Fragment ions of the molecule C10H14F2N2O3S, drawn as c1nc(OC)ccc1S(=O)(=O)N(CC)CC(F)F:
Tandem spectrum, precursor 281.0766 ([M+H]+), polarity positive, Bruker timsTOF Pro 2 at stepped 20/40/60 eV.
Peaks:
data <- data.frame(mass_to_charge = c(77.026, 78.034, 80.050, 94.029, 95.037, 98.060, 108.045, 108.062, 109.053, 125.048, 126.055, 174.022, 281.078),
  intensity = c(8, 5, 8, 5, 8, 3, 4, 7, 81, 3, 10, 13, 100),
  ann = c("C5H3N+", "C5H4N+", "C5H6N+", "C5H4NO+", "C5H5NO+", NA, "C6H6NO+", "C4H8F2N+", "C6H7NO+", NA, NA, "C6H8NO3S+", "C10H15F2N2O3S+"))
CCS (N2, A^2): 154.4
